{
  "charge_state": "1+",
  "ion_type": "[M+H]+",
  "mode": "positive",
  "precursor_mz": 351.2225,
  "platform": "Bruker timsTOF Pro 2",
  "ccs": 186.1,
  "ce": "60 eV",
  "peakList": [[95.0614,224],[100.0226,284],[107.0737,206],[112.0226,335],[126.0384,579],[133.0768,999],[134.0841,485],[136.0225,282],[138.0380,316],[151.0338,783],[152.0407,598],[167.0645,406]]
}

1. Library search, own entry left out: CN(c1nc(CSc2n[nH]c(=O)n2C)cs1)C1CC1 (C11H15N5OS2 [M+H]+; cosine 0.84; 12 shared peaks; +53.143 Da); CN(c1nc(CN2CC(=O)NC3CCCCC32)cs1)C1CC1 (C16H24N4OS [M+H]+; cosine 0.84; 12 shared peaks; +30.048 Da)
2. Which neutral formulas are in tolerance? C16H35N2O2PS (-1.3 ppm), C18H30N4OS (+3.4 ppm), C17H32ClFN2O2 (+4.5 ppm), C20H28F2N2O (-5.0 ppm), C17H34O5S (+7.2 ppm); 26 CHNOPSFCl formulas within 10 ppm
3. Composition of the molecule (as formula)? C18H30N4OS
4. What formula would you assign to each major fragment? 167.0645 C8H11N2S+, 152.0407 C7H8N2S+, 151.0338 C7H7N2S+, 134.0841 C8H10N2+, 112.0226 C5H6NS+
5. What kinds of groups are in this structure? amide, tertiary amine, piperidine, thiazole
6. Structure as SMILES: CN(c1nc(CN2CCCCC2C(=O)NC(C)(C)C)cs1)C1CC1
